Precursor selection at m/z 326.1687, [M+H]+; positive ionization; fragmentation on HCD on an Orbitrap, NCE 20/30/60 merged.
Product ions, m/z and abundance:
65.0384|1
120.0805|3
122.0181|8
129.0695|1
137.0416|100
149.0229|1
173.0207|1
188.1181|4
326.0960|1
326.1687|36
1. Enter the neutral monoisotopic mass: 325.1613
2. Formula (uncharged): C19H23N3S
3. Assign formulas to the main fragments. 188.1181 C11H14N3+; 137.0416 C8H9S+; 122.0181 C7H6S+
4. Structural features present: tertiary amine, thioether, benzene ring, pyridine, pyrrolidine
5. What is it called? 2-(1-{[4-(methylsulfanyl)phenyl]methyl}-octahydropyrrolo[2,3-c]pyrrol-5-yl)pyridine
6. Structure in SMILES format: CSc1ccc(CN2CCC3CN(c4ccccn4)CC32)cc1
